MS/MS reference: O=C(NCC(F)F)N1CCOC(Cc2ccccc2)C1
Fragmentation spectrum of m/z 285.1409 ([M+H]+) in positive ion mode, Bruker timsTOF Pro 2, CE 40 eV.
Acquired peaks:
strong: 91.0547 | medium: 115.0549 117.0706 178.1235 | weak: 74.0605
